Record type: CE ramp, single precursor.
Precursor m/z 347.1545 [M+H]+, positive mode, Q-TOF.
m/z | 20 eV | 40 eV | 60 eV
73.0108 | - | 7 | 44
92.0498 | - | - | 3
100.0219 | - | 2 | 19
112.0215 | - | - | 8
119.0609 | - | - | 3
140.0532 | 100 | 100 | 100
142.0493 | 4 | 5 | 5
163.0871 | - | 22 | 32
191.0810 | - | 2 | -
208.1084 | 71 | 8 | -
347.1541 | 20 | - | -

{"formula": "C17H22N4O2S", "smiles": "c1(N2CCOCC2)ccnc(C(=O)NC(C)(C)c2ncc(C)s2)c1"}
